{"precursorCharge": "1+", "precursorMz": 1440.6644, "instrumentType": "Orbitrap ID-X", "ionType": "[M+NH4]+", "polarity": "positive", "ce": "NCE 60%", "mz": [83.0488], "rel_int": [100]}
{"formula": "C66H102O33", "class": "Terpene glycosides", "smiles": "CC(=O)OC1C(C)OC(OC(=O)C23CCC(C)(C)CC2C2=CCC4C5(C)CCC(OC6OC(C(=O)O)C(O)C(O)C6OC6OC(CO)C(O)C(O)C6O)C(C)(C=O)C5CCC4(C)C2(C)CC3O)C(OC2OC(C)C(OC3OCC(O)C(O)C3O)C(O)C2O)C1OC1OC(CO)C(O)C1O", "reported_from": "Gypsophila vaccaria"}
